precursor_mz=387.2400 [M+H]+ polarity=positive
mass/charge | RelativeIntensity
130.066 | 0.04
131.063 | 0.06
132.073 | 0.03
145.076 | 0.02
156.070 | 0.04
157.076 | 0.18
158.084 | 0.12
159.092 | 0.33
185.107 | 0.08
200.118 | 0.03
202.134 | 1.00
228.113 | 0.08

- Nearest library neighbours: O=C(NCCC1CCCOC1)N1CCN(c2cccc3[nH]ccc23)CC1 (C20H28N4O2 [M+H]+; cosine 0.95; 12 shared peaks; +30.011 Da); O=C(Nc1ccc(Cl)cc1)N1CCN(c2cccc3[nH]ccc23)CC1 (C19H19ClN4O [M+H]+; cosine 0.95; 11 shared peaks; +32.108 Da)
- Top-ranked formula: C21H30N4O3
- Note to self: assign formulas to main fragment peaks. 202.134 C12H16N3+; 185.107 C12H13N2+; 159.092 C10H11N2+; 158.084 C10H10N2+; 157.076 C10H9N2+
- Output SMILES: COCC(NC(=O)N1CCN(c2cccc3[nH]ccc23)CC1)C1CCOCC1
- Which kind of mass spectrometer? Bruker timsTOF Pro 2
- Energy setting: 40 eV
- CCS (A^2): 199.2
